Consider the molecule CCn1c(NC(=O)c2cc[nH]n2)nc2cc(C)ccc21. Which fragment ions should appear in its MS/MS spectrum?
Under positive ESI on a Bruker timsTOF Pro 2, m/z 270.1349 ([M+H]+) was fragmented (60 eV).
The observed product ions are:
77.0387;0.07(C6H5+) 79.0550;0.04 95.0245;1.00(C4H3N2O+) 104.0502;0.09 106.0653;0.13 119.0607;0.04 131.0606;0.08(C8H7N2+) 133.0640;0.20 146.0719;0.45(C8H8N3+) 147.0792;0.23 148.0872;0.21(C8H10N3+) 159.0430;0.15 172.0510;0.10(C9H6N3O+) 173.0593;0.05(C9H7N3O+) 174.0665;0.30(C9H8N3O+) 184.0873;0.07(C11H10N3+)
Ion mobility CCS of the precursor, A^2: 160.6
